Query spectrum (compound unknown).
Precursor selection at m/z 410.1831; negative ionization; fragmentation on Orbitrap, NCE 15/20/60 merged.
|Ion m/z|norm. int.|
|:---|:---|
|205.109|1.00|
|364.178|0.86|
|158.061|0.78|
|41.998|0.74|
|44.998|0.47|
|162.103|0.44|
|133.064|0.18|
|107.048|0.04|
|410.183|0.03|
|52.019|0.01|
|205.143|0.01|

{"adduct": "[M+HCOO]-", "formula": "C20H23N5O2", "smiles": "O=C(Nc1ccc(N2CCCC2)nc1)NC1CC(=O)N(c2ccccc2)C1"}
